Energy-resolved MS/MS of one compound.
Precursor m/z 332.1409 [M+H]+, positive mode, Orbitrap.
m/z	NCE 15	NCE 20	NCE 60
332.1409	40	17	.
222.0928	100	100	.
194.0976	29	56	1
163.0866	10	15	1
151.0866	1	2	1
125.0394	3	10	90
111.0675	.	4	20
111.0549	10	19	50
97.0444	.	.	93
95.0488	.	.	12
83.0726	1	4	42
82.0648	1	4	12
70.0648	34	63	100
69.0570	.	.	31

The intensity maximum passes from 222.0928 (C12H13FNO2+) at low energy to 70.0648 (C4H8N+) at high energy.
Question: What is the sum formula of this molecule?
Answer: C17H18FN3O3
Question: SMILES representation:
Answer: C1(Oc2ccc(C)nn2)CCN(C(=O)COc2ccccc2F)C1
